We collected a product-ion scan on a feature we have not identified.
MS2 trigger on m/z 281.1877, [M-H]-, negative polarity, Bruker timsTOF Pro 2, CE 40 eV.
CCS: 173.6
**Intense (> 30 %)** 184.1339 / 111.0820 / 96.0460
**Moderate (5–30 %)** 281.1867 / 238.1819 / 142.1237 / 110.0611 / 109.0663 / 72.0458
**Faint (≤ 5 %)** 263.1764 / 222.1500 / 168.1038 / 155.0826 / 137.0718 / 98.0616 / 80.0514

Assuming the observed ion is [M-H]-, M is 281.1877 + 1.0073 = 282.1950 Da.
Within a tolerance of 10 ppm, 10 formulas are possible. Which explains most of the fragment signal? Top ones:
C8H26N8OS -0.2 ppm, 64%
C15H26N2O3 +2.2 ppm, 100%
C8H23FN8O2 +7.7 ppm, 63%
Best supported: C15H26N2O3, mass error +2.2 ppm, RDBE 4.
Can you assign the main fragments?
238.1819 C14H24NO2-, loss of isocyanic acid (CHNO)
184.1339 C10H18NO2-, loss of C5H7NO
142.1237 C8H16NO-, loss of C7H9NO2
111.0820 C7H11O-, loss of C8H14N2O2
110.0611 C6H8NO-, loss of C9H17NO2
109.0663 C7H9O-, loss of C8H16N2O2
98.0616 C5H8NO-, loss of C10H17NO2
96.0460 C5H6NO-, loss of C10H19NO2
72.0458 C3H6NO-, loss of C12H19NO2
Spectrum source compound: CC1(C)CCCC1(O)CNC(=O)CC1CCCC(=O)N1, C15H26N2O3.
Isomeric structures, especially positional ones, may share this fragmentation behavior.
